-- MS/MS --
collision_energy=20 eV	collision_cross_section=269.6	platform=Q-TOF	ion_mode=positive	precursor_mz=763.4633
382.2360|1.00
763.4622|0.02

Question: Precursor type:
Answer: [2M+H]+
Question: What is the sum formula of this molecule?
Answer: C20H27N7O
